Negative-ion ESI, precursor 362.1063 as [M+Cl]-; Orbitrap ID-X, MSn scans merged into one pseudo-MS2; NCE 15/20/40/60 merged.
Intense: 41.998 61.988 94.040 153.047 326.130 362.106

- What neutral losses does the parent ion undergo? ClH (hydrogen chloride) to 326.130
- Formula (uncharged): C18H18FN3O2
- What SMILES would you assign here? C(c1ccccc1)C1(NC(=O)Nc2ccc(F)c(C(N)=O)c2)CC1
